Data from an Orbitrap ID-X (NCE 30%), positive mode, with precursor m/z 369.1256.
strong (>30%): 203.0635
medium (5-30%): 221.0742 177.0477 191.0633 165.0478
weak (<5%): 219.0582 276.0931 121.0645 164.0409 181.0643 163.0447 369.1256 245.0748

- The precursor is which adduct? [M+H]+
- What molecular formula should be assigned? C20H20N2O3S
- Which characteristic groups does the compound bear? ester, aniline nitrogen, benzene ring, thiazole
- Output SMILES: Cc1cccc2sc(N3CC(OC(=O)C(C)Oc4ccccc4)C3)nc12
